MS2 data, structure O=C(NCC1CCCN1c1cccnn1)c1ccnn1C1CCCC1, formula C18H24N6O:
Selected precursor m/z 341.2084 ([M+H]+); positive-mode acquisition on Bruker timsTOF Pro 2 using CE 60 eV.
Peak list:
m/z | norm. int.
---: | ---:
108.056 | 100
162.103 | 98
95.024 | 86
134.072 | 41
120.056 | 32
81.045 | 17
96.056 | 7
133.064 | 6
